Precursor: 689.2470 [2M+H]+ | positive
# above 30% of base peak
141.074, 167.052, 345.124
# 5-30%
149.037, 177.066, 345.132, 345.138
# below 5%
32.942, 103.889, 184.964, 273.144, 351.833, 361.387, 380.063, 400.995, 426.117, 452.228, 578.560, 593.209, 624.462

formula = C18H20N2O3S
fragments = 177.066 C9H9N2O2+; 167.052 C9H11OS+; 141.074 C8H13S+
smiles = CCCc1cc(C(=O)Nc2ccc3c(c2)NC(=O)C(C)O3)sc1C
instrument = Bruker timsTOF Pro 2
collision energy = 60 eV
ccs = 259.6
